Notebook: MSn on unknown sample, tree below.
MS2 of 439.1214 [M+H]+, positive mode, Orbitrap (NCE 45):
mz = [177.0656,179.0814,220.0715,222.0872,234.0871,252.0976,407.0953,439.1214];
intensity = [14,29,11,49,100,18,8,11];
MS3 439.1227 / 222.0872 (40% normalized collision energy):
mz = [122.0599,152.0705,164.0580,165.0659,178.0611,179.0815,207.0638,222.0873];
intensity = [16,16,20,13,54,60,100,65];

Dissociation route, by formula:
C19H18F3N4O5+, minus C9H6F3NO2 gives C10H12N3O3+
{"formula": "C19H17F3N4O5", "smiles": "COc1c(C)cnc2c1c(=O)n(CC(=O)Nc1ccc(OC(F)(F)F)cc1)c(=O)n2C"}
